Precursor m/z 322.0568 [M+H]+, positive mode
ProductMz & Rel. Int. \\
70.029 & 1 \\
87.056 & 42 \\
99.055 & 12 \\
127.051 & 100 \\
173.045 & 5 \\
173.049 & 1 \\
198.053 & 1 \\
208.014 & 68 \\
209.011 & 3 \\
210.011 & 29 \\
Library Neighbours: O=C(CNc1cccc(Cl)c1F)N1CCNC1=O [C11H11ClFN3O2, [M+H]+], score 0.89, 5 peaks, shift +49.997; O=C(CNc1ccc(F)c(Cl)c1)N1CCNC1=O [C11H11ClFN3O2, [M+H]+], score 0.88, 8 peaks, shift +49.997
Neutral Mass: 321.0492
Candidate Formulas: C12H11ClF3N3O2 (+1.0 ppm), C11H11F3N3O3P (+1.6 ppm), C10H22Cl2NO2PS (+2.9 ppm), C8H13ClN7O3P (-3.4 ppm), C12H17Cl2N3OS (+8.1 ppm); 74 CHNOPSFCl formulas within 10 ppm
Formula: C12H11ClF3N3O2
Precursor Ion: C12H12ClF3N3O2+
Fragments: 127.051 C5H7N2O2+; 99.055 C4H7N2O+; 87.056 C3H7N2O+
Groups: amide, imide, aniline nitrogen, urea, benzene ring, trifluoromethyl, aryl chloride
Smiles: O=C(CNc1ccc(Cl)c(C(F)(F)F)c1)N1CCNC1=O
Name: 1-(2-{[4-chloro-3-(trifluoromethyl)phenyl]amino}acetyl)imidazolidin-2-one
Instrument: Bruker timsTOF Pro 2
Collision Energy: 40 eV
Ccs: 167.7
